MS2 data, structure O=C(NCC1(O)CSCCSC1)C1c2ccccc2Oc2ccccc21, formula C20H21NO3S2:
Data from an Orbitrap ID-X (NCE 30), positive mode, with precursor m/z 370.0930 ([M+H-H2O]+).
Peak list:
# abundant (> 30 %)
145.0137, 181.0646
# less abundant (5–30 %)
99.0259
# low abundance (≤ 5 %)
111.0259, 116.9822
